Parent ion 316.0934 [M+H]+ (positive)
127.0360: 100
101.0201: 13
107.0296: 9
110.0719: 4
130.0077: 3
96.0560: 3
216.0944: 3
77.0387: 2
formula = C13H15F2N3O2S
fragments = 127.0360 C7H5F2+, 107.0296 C7H4F+
diagnostic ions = 77.0387 = phenyl
smiles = CC(C)c1cc(NS(=O)(=O)Cc2ccc(F)cc2F)[nH]n1
instrument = Bruker timsTOF Pro 2
collision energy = 60 eV
ccs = 165.3
